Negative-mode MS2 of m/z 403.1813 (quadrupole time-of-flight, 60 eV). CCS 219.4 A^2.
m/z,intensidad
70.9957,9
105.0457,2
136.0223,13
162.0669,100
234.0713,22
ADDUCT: [M-H]-
NEUTRAL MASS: 404.1882
CANDIDATE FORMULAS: C20H28N4O3S (+0.9 ppm), C16H32F3N2O2PS (+2.9 ppm), C14H33N2O9P (-9.4 ppm); 113 CHNOPSFCl formulas within 10 ppm
FORMULA: C20H28N4O3S
PRECURSOR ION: C20H27N4O3S-
FRAGMENTS: 234.0713 C11H12N3OS-
SMILES: Cc1nc(-c2c(C)c(C)nn(C)c2=O)sc1C(=O)NCC(O)C1CCCCC1
